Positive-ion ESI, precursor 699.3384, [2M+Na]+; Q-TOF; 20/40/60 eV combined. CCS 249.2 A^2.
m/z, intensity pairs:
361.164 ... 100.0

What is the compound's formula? C19H22N4O2
Annotate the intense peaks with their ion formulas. 361.164 C19H22N4NaO2+
